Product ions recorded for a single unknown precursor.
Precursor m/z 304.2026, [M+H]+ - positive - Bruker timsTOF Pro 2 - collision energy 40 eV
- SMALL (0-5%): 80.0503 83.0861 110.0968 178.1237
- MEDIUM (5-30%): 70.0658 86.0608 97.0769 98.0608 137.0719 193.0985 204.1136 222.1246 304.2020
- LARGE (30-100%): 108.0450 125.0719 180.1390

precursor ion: C17H26N3O2+
fragments: 180.1390 C11H18NO+; 137.0719 C7H9N2O+; 125.0719 C6H9N2O+; 108.0450 C6H6NO+; 98.0608 C5H8NO+
formula: C17H25N3O2
name: 1-cyclohexyl-N-[(3-hydroxypyridin-2-yl)methyl]pyrrolidine-3-carboxamide
smiles: O=C(NCc1ncccc1O)C1CCN(C2CCCCC2)C1
